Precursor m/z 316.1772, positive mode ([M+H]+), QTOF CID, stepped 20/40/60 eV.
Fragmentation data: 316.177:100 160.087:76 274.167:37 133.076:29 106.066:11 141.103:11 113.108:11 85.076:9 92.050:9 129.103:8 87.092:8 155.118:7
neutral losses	C2H2O (ketene) to 274.167
formula	C16H21N5O2
groups	amide; piperazine; pyrazole
smiles	CC(=O)N1CCN(C(=O)C(C)n2cc(-n3cccc3)cn2)CC1
name	1-(4-acetylpiperazin-1-yl)-2-[4-(1H-pyrrol-1-yl)-1H-pyrazol-1-yl]propan-1-one
